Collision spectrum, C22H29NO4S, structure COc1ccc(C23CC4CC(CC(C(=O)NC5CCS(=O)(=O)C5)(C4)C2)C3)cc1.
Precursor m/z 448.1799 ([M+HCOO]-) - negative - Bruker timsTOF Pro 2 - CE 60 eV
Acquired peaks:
63.9625 / 88 O2S-
64.9715 / 2 HO2S-
78.9861 / 98 CH3O2S-
117.0007 / 2 C4H5O2S-
133.0663 / 2 C9H9O-
283.1697 / 18 C19H23O2-
284.1660 / 100 C18H22NO2-
310.1825 / 63 C20H24NO2-
326.1711 / 3
326.1782 / 3
327.1775 / 3
338.2129 / 50 C22H28NO2-
Collision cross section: 209.5
